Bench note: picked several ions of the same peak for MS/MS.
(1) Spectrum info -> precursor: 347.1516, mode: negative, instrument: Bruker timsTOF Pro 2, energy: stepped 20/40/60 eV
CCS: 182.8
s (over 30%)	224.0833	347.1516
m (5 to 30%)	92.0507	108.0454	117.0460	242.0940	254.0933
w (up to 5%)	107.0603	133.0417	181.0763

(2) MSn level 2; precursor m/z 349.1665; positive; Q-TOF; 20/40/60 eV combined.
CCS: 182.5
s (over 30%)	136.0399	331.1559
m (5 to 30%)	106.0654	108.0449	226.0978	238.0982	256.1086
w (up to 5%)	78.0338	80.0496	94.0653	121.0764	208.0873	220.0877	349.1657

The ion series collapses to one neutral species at 348.1589 from 347.1516 as [M-H]-, 348.1592 from 349.1665 as [M+H]+.
Which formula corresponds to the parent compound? C20H20N4O2. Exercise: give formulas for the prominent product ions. from the [M+H]+ precursor, 331.1559 C20H19N4O+, 256.1086 C14H14N3O2+, 136.0399 C7H6NO2+, 108.0449 C6H6NO+, 106.0654 C7H8N+. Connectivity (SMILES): c1(NC(=O)c2ccc(C)[nH]c2=O)ccccc1NCCc1ccccn1.
